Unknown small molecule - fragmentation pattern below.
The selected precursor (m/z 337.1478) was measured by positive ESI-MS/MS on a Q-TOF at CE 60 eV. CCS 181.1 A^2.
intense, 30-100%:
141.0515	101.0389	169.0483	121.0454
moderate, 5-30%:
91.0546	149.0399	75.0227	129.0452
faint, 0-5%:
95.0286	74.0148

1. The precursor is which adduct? [M+H]+
2. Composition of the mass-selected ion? C16H19F2N4O2+
3. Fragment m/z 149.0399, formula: C9H6FO+
4. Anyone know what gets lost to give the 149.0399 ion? C7H13FN4O
5. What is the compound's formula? C16H18F2N4O2
6. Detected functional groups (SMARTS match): amide, benzene ring, piperidine
7. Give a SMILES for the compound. CC(F)(F)c1ccc(C(=O)N2CCCC(c3nc(=O)[nH][nH]3)C2)cc1
